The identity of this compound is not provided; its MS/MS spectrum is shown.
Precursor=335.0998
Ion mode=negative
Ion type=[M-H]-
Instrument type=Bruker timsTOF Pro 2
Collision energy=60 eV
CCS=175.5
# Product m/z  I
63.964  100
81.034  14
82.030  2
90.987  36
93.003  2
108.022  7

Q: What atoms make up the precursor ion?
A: C12H17F2N4O3S-
Q: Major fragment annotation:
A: 90.987 C2H3O2S-; 81.034 C5H5O-; 63.964 O2S-
Q: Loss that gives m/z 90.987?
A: C10H14F2N4O
Q: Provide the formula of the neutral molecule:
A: C12H18F2N4O3S
Q: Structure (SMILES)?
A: CC1CCN(C(=O)Nc2cnn(CC(F)F)c2)CCS1(=O)=O
